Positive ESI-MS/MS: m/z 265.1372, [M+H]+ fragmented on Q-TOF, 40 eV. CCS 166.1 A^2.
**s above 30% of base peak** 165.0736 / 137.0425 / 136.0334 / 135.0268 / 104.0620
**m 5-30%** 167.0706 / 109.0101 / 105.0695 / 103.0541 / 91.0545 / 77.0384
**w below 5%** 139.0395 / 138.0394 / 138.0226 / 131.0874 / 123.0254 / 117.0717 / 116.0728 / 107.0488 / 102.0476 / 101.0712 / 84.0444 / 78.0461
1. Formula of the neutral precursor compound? C14H20N2OS
2. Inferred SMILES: CCSc1ccc(C(C)NC(=O)N2CCC2)cc1
3. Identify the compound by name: N-{1-[4-(ethylsulfanyl)phenyl]ethyl}azetidine-1-carboxamide
